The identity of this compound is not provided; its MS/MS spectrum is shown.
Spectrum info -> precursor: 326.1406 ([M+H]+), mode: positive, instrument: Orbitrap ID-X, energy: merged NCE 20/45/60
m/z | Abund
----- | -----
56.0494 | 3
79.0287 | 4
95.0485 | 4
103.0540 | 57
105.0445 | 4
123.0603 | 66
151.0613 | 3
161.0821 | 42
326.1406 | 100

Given [M+H]+, one obtains M = 326.1406 - 1.0073 = 325.1333 Da.
Mass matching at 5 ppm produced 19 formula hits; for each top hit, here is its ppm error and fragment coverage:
C17H24FNS2 -0.3 ppm, 70%
C17H16FN5O -1.7 ppm, 100%
C12H16F5N5 +2.3 ppm, 73%
C16H20FNO5 +2.4 ppm, 71%
C12H19N7O2S +3.8 ppm, 64%
With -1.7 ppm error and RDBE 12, C17H16FN5O fits the fragments better than the alternatives.
Product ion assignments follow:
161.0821 C8H9N4+, loss of C9H8FNO
123.0603 C8H8F+, loss of C9H9N5O
103.0540 C8H7+, loss of C9H10FN5O
56.0494 C3H6N+, loss of C14H11FN4O
Structure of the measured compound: 3-cyclopropyl-N-[2-(4-fluorophenyl)ethyl]-[1,2,4]triazolo[4,3-b]pyridazine-6-carboxamide, C17H16FN5O, O=C(NCCc1ccc(F)cc1)c1ccc2nnc(C3CC3)n2n1.
